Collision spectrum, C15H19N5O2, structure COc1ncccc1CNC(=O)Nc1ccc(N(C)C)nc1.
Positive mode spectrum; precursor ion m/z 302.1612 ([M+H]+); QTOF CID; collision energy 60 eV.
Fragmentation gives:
strong (>30%): 121.0401 149.0589
medium (5-30%): 120.0323 148.0512 164.0823 95.0607 162.0669 94.0530
weak (<5%): 123.0792 119.0247 92.0372 122.0716
Collision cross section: 178.0
